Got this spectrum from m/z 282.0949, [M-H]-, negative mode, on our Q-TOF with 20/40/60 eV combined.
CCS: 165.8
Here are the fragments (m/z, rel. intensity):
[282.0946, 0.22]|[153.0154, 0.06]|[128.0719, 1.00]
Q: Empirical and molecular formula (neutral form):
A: C14H15F2NO3
Q: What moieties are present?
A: carboxylic acid; amide; benzene ring; aryl fluoride
Q: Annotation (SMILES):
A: C1(C(=O)O)CCCC1NC(=O)Cc1ccc(F)c(F)c1
